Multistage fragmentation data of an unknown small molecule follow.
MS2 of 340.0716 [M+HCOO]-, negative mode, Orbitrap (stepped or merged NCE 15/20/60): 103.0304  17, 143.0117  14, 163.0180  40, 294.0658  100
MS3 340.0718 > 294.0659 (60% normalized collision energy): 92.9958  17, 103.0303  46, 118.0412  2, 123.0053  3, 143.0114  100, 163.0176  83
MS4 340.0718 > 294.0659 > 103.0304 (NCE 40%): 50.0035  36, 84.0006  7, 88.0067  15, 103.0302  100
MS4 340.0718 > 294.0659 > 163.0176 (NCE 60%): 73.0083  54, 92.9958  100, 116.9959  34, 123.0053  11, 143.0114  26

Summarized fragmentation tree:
C15H10F4N3O2- -(CH2O2)-> C14H8F4N3- -(C8H5F4N)-> C6H3N2-
C15H10F4N3O2- -(CH2O2)-> C14H8F4N3- -(C7H5N3)-> C7H3F4-
1. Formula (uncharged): C14H9F4N3
2. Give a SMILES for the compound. N#Cc1ccc(NCc2cc(F)cc(C(F)(F)F)c2)cn1
